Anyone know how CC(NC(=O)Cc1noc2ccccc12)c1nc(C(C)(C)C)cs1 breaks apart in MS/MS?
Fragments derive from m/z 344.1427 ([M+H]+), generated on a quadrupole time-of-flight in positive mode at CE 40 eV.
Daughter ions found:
strong (>30%): 168.085
medium (5-30%): 152.054 153.061
weak (<5%): 160.040
